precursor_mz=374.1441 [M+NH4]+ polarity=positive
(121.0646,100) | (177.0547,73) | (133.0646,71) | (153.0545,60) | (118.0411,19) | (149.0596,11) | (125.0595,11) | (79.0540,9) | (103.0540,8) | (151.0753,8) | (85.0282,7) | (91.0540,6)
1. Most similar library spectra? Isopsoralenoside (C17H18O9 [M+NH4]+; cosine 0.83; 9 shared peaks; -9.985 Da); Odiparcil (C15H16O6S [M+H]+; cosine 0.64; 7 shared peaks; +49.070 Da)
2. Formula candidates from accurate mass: C22H22Cl2 (+1.2 ppm), C16H20O9 (-1.3 ppm), C12H25ClN4O2S2 (-1.3 ppm), C17H24O4S2 (-3.7 ppm), C13H21FO10 (-4.5 ppm); 51 CHNOPSFCl formulas within 5 ppm
3. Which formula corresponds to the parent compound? C16H20O9
4. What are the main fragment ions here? 177.0547 C10H9O3+, 153.0545 C8H9O3+, 133.0646 C9H9O+, 121.0646 C8H9O+, 118.0411 C8H6O+
5. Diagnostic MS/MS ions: 91.0540 = benzyl/tropylium
6. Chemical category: Organic oxygen compounds > Organooxygen compounds > Carbohydrates and carbohydrate conjugates
7. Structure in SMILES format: OC(=O)C=Cc1ccc(OC)cc1OC1OC(CO)C(O)C(O)C1O
8. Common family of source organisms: Asteraceae
9. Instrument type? Orbitrap ID-X
10. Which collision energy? NCE 60
